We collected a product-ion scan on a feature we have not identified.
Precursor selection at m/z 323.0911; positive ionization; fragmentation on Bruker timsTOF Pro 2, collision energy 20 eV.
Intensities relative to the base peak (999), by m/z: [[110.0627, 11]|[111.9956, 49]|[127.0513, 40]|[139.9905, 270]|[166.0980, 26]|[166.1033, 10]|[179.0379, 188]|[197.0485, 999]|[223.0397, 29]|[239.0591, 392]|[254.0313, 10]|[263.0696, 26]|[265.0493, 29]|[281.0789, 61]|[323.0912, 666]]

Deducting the [M+H]+ adduct from the precursor gives 323.0911 - 1.0073 = 322.0838 Da.
Formula: C14H15ClN4O3, +1.7 ppm, RDBE 9 (one of 83 candidates at 10 ppm).
Fragments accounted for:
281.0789 C12H14ClN4O2+, loss of C2H2O
239.0591 C11H12ClN2O2+, loss of C3H4N2O
197.0485 C9H10ClN2O+, loss of C5H6N2O2
179.0379 C9H8ClN2+, loss of C5H8N2O3
139.9905 C6H3ClNO+, loss of C8H13N3O2
127.0513 C5H7N2O2+, loss of C9H9ClN2O
111.9956 C5H3ClN+, loss of C9H13N3O3
Substructure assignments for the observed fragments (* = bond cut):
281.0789 *CN(CC(*)c1nnc(C)o1)C(=O)c1ccc(Cl)cn1
239.0591 *C1CN(C(=O)c2ccc(Cl)cn2)CC(C)O1
197.0485 *C(C)CN(*)C(=O)c1ccc(Cl)cn1
139.9905 *C(=O)c1ccc(Cl)cn1
The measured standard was (2R,6R)-4-(5-chloropyridine-2-carbonyl)-2-methyl-6-(5-methyl-1,3,4-oxadiazol-2-yl)morpholine (C14H15ClN4O3), SMILES Cc1nnc(C2CN(C(=O)c3ccc(Cl)cn3)CC(C)O2)o1.
